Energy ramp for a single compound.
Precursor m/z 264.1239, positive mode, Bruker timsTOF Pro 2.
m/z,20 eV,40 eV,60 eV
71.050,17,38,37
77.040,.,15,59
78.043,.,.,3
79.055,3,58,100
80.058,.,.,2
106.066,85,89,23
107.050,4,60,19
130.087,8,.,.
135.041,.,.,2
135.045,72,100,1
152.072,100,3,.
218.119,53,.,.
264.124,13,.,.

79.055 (C6H7+) becomes the base peak at high energy, while 152.072 (C8H10NO2+) holds that role at low energy.
ADDUCT	[M+H]+
FRAGMENTS	218.119 C13H16NO2+, 152.072 C8H10NO2+, 135.045 C8H7O2+, 107.050 C7H7O+, 106.066 C7H8N+, 79.055 C6H7+, 77.040 C6H5+, 71.050 C4H7O+
FORMULA	C14H17NO4
SMILES	O=C(CC1CCCO1)NC(C(=O)O)c1ccccc1
